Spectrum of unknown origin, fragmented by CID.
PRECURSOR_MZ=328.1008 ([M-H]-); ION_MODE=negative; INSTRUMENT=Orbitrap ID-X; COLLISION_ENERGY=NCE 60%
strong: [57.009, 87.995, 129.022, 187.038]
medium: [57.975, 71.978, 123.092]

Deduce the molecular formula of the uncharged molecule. C13H20ClN5OS
Top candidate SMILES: C1CCCC(NC(=S)NNC(=O)c2c(Cl)c(C)nn2C)C1
